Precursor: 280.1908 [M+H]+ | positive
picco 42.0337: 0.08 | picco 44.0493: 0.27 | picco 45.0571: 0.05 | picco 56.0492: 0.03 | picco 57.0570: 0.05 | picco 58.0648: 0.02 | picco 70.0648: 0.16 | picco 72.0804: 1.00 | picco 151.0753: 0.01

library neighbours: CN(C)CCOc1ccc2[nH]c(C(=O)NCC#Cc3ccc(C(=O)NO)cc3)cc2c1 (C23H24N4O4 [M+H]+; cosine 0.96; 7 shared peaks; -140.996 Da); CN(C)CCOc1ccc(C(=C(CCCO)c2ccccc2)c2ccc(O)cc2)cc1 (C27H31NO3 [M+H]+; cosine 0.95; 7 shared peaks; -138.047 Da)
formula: C16H25NO3
precursor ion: C16H26NO3+
class: Prenol lipids / Monoterpenoids
smiles: CC(=O)Oc1cc(C(C)C)c(OCCN(C)C)cc1C
name: Moxisylyte
instrument: Orbitrap ID-X
collision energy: NCE 60%
